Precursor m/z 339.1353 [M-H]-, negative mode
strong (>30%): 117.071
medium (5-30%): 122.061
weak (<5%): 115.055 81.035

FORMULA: C19H20N2O4
SMILES: Cc1nc(C2CC2)oc1C(=O)N1CC(C(=O)O)C(c2ccccc2)C1
INSTRUMENT: Bruker timsTOF Pro 2
COLLISION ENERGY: 40 eV
CCS: 191.7
